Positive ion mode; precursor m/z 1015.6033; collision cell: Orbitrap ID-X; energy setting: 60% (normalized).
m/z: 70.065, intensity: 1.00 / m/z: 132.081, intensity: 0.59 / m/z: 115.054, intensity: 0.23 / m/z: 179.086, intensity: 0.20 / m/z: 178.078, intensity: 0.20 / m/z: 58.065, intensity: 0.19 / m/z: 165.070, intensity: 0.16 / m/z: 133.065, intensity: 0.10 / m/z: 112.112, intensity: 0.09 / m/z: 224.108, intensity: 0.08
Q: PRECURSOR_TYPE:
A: [M+H]+
Q: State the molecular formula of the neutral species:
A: C58H78N8O8
Q: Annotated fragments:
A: 70.065 C4H8N+, 58.065 C3H8N+
Q: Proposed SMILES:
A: CNC(C)C(=O)NC(C(=O)N1CCCC1C(=O)NC1c2ccccc2CC1OCC#CC#CCOC1Cc2ccccc2C1NC(=O)C1CCCN1C(=O)C(NC(=O)C(C)NC)C1CCCCC1)C1CCCCC1
